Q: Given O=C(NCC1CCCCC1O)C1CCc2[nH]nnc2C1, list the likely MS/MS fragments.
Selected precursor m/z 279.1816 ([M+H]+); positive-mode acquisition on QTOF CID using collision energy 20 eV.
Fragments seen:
94.066 14
95.087 18
96.082 17
112.113 23
122.061 6
139.087 37
150.067 13
151.088 20
233.166 41
251.176 72
261.172 100
279.183 40
